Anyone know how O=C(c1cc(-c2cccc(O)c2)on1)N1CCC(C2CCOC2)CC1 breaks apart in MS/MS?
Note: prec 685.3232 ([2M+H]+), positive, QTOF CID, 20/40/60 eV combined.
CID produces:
# faint, below 5%
95.087 [C7H11+],154.123 [C9H16NO+],205.061 [C10H9N2O3+]
# moderate, 5-30%
182.118 [C10H16NO2+]
# intense, above 30% of base peak
343.166 [C19H23N2O4+]
